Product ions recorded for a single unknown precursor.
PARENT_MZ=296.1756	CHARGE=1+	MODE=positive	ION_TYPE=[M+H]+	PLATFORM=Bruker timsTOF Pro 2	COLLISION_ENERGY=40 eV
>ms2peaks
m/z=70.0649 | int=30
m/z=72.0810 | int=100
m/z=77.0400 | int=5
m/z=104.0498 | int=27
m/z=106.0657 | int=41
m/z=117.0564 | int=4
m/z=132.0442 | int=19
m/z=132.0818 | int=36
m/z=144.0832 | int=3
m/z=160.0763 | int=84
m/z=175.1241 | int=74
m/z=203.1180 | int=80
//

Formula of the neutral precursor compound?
C18H21N3O
Functional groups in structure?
lactam, tertiary amine, benzene ring, pyridine
Identify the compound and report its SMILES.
c1cc(CCN(C)C2CCN(c3ccccc3)C2=O)ccn1
